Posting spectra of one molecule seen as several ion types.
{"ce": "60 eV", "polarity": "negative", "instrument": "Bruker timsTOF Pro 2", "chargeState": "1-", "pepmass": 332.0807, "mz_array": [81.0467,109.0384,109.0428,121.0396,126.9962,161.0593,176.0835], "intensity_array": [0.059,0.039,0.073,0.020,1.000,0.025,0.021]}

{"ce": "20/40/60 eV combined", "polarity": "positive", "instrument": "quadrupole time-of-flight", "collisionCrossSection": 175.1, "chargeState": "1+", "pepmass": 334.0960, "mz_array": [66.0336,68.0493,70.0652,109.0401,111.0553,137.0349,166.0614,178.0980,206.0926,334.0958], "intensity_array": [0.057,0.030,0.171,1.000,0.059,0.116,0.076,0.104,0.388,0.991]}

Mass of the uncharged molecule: 333.0880 from 332.0807 as [M-H]-, 333.0887 from 334.0960 as [M+H]+.
{"formula": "C16H16ClN3O3", "fragments": "from the [M-H]- precursor, 126.9962 C6H4ClO-, 81.0467 C4H5N2-", "smiles": "Cc1cc(C(=O)N2CCC(Oc3cccc(Cl)c3)C2)nc(O)n1"}
